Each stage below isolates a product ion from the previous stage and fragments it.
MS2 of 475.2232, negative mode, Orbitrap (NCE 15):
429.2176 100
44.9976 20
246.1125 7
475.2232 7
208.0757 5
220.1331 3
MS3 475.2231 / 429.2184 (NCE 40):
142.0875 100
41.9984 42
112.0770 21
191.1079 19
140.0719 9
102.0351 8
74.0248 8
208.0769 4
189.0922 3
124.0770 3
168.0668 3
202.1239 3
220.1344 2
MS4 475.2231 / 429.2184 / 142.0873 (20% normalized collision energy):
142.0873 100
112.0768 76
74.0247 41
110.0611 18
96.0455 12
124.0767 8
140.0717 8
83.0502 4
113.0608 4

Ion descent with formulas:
C28H31N2O5-, minus CH2O2 gives C27H29N2O3-, minus C20H17NO gives C7H12NO2-
{"adduct": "[M+HCOO]-", "formula": "C27H30N2O3", "smiles": "c1ccc(C(NC(=O)NCC(O)(c2ccccc2)C2CCOCC2)c2ccccc2)cc1"}
